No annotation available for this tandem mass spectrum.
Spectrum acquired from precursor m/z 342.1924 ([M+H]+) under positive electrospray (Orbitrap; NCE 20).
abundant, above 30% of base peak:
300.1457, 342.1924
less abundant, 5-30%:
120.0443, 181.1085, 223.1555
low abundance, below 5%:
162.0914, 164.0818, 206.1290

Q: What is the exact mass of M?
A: 341.1852
Q: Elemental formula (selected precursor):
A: C18H24N5O2+
Q: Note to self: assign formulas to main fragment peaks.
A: 300.1457 C15H18N5O2+; 223.1555 C11H19N4O+; 181.1085 C8H13N4O+; 162.0914 C10H12NO+; 120.0443 C7H6NO+
Q: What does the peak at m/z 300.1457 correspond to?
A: C15H18N5O2+
Q: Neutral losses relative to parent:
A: C3H6 (propene) to 300.1457
Q: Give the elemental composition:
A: C18H23N5O2
Q: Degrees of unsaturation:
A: 10
Q: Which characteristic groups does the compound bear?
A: amide, pyridine, pyrrolidine
Q: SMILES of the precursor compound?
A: c1cncc(CC(=O)NC2CCN(c3nccnc3OCCC)C2)c1
Q: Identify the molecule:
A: N-[1-(3-PROPOXYPYRAZIN-2-YL)PYRROLIDIN-3-YL]-2-(PYRIDIN-3-YL)ACETAMIDE
